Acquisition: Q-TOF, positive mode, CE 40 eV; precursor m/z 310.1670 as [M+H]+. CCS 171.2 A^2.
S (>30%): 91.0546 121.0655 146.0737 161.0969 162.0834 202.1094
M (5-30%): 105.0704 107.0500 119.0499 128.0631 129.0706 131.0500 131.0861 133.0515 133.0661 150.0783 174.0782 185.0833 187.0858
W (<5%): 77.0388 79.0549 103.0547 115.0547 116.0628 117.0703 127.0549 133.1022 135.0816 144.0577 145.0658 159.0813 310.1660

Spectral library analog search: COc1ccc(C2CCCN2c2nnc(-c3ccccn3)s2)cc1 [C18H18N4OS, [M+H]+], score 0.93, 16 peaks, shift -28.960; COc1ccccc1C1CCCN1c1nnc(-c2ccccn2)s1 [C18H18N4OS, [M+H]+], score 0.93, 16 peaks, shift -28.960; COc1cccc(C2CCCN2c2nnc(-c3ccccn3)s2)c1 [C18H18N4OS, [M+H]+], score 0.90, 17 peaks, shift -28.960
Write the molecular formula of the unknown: C17H19N5O
Which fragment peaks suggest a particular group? 91.0546 = benzyl/tropylium
Identify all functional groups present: methoxy; benzene ring; pyrrolidine; pyrazole; pyrimidine
SMILES: COc1ccc(C2CCCN2c2ncnc3c2cnn3C)cc1
